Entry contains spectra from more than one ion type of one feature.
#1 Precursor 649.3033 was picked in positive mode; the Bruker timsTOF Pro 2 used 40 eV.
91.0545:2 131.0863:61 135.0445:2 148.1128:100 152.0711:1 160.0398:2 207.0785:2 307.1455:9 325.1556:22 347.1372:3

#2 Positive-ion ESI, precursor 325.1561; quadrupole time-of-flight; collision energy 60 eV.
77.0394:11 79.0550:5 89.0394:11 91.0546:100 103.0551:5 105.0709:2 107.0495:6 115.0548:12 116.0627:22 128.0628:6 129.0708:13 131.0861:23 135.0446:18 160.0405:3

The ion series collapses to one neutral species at 324.1480 from 649.3033 as [2M+H]+; 324.1488 from 325.1561 as [M+H]+.
- Formula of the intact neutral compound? C19H20N2O3
- Fragment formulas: from the [2M+H]+ precursor, 325.1556 C19H21N2O3+, 307.1455 C19H19N2O2+, 148.1128 C10H14N+, 131.0863 C10H11+
- Propose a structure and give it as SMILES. O=C(NCc1cccc(C(=O)O)c1)NCC1CC1c1ccccc1
